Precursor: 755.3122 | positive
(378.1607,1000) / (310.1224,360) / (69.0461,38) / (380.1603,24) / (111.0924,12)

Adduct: [2M+H]+
Formula: C17H23N5O3S
Groups: amide, tertiary amine, sulfonamide, benzene ring, piperazine, imidazole
Smiles: N1(CC)CCN(S(=O)(=O)c2ccc(C(=O)NC)cc2)CC1c1ncc[nH]1
Name: 4-{[4-ethyl-3-(1H-imidazol-2-yl)piperazin-1-yl]sulfonyl}-N-methylbenzamide
Instrument: Bruker timsTOF Pro 2
Collision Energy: 40 eV
Ccs: 249.4
